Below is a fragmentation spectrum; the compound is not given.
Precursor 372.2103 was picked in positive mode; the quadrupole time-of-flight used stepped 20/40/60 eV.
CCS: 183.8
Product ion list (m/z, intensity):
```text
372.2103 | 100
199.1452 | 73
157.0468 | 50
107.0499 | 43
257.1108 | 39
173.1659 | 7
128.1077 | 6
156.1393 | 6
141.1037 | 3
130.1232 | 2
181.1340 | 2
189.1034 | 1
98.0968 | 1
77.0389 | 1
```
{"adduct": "[M+H]+", "formula": "C18H27F2N3O3", "smiles": "CC1CN(CCCNC(=O)NCc2ccc(OC(F)F)cc2)CC(C)O1"}
